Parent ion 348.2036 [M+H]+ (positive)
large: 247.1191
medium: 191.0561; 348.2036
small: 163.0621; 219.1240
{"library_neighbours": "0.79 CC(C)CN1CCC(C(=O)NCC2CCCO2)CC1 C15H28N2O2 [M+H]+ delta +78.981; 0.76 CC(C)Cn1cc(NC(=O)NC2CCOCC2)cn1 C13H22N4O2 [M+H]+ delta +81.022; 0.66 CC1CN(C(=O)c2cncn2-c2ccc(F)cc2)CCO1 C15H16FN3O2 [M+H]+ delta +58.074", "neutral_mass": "347.1957", "candidate_formulas": "C12H28F3N5OS (-1.0 ppm), C17H25N5O3 (+1.7 ppm), C11H27F2N5O5 (-4.9 ppm); 13 CHNOPSFCl formulas within 5 ppm", "formula": "C17H25N5O3", "fragments": "247.1191 C12H15N4O2+, 191.0561 C8H7N4O2+", "smiles": "Cc1nn(CC(=O)NCC2CCCO2)c(=O)c2c1cnn2C(C)(C)C", "instrument": "Orbitrap ID-X", "collision_energy": "NCE 15"}
